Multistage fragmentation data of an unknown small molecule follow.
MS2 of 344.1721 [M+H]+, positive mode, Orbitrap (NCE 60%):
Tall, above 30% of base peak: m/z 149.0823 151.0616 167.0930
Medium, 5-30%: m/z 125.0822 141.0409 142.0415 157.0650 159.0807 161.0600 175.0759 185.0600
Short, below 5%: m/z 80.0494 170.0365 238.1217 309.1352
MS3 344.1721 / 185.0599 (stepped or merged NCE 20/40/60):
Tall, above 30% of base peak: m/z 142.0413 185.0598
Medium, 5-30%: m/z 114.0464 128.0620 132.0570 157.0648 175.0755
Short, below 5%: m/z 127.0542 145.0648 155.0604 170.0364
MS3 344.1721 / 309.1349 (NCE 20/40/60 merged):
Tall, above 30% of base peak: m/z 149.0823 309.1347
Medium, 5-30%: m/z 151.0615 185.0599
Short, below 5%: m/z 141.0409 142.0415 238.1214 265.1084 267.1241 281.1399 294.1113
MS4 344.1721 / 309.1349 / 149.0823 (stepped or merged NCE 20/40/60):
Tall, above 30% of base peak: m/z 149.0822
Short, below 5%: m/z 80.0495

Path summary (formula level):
C17H22N5O3+, minus C5H13N5O gives C12H9O2+
C17H22N5O3+, minus H5NO gives C17H17N4O2+, minus C10H8O2 gives C7H9N4+
{"formula": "C17H21N5O3", "smiles": "COc1ccc(C2C(C(N)=O)=C(C)Nc3nc(CCCO)nn32)cc1", "name": "2-(3-Hydroxypropyl)-7-(4-methoxyphenyl)-5-methyl-4,7-dihydro-[1,2,4]triazolo[1,5-a]pyrimidine-6-carboxamide"}
